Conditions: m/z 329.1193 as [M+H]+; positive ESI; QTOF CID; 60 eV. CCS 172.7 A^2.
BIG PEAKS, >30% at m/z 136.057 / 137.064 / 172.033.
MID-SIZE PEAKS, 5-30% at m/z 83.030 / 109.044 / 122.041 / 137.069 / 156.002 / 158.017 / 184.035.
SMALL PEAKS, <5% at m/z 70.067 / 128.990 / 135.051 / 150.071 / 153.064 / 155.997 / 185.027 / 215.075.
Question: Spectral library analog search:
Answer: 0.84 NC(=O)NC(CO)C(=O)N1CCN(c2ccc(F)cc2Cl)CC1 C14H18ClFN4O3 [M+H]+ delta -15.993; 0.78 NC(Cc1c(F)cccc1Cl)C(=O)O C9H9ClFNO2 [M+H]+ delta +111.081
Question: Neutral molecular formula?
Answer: C14H18ClFN4O2
Question: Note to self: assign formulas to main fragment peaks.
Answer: 172.033 C8H8ClFN+, 137.064 C8H8FN+, 136.057 C8H7FN+
Question: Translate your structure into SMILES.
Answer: CNC(=O)NCC(=O)N1CCN(c2ccc(F)cc2Cl)CC1
